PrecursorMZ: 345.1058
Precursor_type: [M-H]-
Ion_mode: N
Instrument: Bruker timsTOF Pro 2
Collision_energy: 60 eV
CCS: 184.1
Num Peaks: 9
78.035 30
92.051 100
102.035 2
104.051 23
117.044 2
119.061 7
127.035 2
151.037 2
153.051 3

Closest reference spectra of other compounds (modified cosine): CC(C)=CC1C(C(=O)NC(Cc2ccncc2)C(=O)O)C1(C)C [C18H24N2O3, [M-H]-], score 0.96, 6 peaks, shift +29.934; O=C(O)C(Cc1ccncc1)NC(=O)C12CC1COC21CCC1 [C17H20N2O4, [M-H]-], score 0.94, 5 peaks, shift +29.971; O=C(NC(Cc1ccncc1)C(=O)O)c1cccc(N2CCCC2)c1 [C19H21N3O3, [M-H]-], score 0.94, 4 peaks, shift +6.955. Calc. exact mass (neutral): 346.1129. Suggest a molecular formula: C18H16F2N2O3. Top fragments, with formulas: 119.061 C7H7N2-; 104.051 C7H6N-; 92.051 C6H6N-; 78.035 C5H4N-. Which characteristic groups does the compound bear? carboxylic acid, amide, benzene ring, pyridine, aryl fluoride. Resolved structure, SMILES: O=C(O)C(Cc1ccncc1)NC(=O)C1CC1c1ccc(F)c(F)c1.
